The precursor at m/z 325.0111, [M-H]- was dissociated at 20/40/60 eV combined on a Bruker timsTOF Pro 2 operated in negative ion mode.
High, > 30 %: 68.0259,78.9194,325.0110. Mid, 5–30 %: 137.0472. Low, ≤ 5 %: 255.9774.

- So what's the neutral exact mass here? 326.0179
- Composition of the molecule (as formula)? C12H12BrFN4O
- Any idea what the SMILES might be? Cc1c(Br)cc(F)cc1C(=O)NCCn1ccnn1
